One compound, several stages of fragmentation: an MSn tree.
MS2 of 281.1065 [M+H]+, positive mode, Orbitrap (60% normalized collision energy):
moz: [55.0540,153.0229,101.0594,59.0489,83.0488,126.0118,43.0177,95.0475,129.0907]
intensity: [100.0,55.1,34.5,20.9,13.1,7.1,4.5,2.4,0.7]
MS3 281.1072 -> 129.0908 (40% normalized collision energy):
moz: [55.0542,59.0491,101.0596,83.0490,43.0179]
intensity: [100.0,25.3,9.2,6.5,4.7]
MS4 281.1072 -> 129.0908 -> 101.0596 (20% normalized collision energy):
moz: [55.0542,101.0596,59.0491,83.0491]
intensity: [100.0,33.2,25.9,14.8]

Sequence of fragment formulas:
C12H17N4O2S+ -(C5H4N4S)-> C7H13O2+ -(C2H4)-> C5H9O2+
Question: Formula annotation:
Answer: C12H16N4O2S
Question: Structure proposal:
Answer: CCOC(=O)CCC(C)Sc1nc2ncncc2[nH]1
